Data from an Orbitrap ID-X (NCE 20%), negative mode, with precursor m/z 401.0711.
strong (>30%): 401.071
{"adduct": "[M-H]-", "neutral_mass": "402.0787", "formula": "C21H14N4O3S", "rdbe": "17"}
